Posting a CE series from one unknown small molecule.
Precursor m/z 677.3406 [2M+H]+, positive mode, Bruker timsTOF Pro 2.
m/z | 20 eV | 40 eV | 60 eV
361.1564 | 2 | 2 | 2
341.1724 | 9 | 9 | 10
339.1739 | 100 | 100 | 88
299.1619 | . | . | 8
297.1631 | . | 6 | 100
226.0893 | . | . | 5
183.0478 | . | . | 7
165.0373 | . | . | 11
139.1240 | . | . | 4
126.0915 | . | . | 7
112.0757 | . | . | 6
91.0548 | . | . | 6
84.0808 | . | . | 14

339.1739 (C17H27N2O3S+) dominates at low energy and 297.1631 (C15H25N2O2S+) at high energy.
FRAGMENTS: 339.1739 C17H27N2O3S+, 297.1631 C15H25N2O2S+, 165.0373 C9H9OS+, 84.0808 C5H10N+
FORMULA: C17H26N2O3S
NAME: N-[(1-acetylpyrrolidin-3-yl)methyl]-N-methyl-2-(propan-2-yl)benzene-1-sulfonamide
SMILES: CC(=O)N1CCC(CN(C)S(=O)(=O)c2ccccc2C(C)C)C1
